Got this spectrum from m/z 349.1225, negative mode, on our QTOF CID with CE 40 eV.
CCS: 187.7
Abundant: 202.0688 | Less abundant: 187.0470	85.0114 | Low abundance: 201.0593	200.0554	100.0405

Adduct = [M+HCOO]-
Formula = C16H20N2O2S
Groups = amide; alcohol; benzene ring; thiazole
Smiles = C(O)C(C)NC(=O)Cc1sc(C)nc1-c1ccc(C)cc1
